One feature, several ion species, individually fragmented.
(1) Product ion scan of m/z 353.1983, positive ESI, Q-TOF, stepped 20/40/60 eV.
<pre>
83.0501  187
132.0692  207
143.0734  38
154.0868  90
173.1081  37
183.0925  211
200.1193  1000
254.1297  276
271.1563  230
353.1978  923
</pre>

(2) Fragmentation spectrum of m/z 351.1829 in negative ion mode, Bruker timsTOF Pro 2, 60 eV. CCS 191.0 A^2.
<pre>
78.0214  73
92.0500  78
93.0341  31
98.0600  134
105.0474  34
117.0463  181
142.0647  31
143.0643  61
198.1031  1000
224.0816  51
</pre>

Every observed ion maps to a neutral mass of 352.1910 from 353.1983 as [M+H]+, 352.1902 from 351.1829 as [M-H]-.
Composition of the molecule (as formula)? C20H24N4O2. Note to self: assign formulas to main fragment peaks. from the [M-H]- precursor, 143.0643 C9H7N2-; 117.0463 C7H5N2-; 105.0474 C6H5N2-. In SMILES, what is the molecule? CC1CC1C(=O)NCCC(=O)Nc1c2c(nn1-c1ccccc1)CCC2.
